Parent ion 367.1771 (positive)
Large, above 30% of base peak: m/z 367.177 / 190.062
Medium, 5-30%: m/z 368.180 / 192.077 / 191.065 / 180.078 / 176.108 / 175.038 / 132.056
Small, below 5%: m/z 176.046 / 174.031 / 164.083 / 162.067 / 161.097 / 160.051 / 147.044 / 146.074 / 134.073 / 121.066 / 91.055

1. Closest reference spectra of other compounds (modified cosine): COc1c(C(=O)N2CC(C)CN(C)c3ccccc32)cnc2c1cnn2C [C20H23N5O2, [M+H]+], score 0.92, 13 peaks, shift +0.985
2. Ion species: [M+H]+
3. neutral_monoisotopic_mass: 366.1692
4. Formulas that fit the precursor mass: C17H31FO3S2 (-0.1 ppm), C13H27F4N2O3P (+0.8 ppm), C11H24FN8O3P (+1.4 ppm), C20H22N4O3 (+1.7 ppm); 65 CHNOPSFCl formulas within 10 ppm
5. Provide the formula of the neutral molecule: C20H22N4O3
6. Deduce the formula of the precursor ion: C20H23N4O3+
7. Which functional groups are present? amide; methoxy; benzene ring; pyridine; pyrrolidine; pyrazole
8. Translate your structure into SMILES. COc1ccc(C2CCCN2C(=O)c2cnc3c(cnn3C)c2OC)cc1
9. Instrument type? Bruker timsTOF Pro 2
10. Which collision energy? stepped 20/40/60 eV
11. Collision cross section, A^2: 181.0
